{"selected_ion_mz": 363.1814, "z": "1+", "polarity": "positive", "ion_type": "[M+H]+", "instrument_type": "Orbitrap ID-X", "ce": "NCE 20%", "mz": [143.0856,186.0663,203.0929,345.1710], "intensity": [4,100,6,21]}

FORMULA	C21H22N4O2
SMILES	Cn1cc(C(=O)NCC2(C(O)c3ccccc3)CC2)c(-c2cccnc2)n1
